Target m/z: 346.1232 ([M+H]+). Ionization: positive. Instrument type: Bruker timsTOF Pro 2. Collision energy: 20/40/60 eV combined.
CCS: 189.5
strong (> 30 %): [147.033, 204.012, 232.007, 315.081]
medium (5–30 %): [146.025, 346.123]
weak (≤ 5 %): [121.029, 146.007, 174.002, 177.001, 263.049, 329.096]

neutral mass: 345.1147
precursor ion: C17H20N3O3S+
fragments: 315.081 C16H15N2O3S+; 232.007 C11H6NO3S+; 204.012 C10H6NO2S+
neutral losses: CH5N (methylamine) to 315.081
formula: C17H19N3O3S
rdbe: 10
groups: amide; primary amine; benzene ring; thiazole
smiles: CN(C(=O)c1cnc(-c2ccc3c(c2)OCO3)s1)C(CN)C1CC1
